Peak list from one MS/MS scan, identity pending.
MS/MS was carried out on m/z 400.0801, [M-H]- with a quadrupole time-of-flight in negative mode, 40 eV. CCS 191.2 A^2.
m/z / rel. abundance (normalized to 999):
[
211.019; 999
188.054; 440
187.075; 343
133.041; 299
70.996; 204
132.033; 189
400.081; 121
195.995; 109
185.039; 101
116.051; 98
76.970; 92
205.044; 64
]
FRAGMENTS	195.995 C7H4N2O3S-, 133.041 C7H5N2O-, 132.033 C7H4N2O-
FORMULA	C19H19N3O3S2
RDBE	12
SMILES	Cc1nc(Cc2ccccc2)sc1C(=O)Nc1cccc(NS(C)(=O)=O)c1
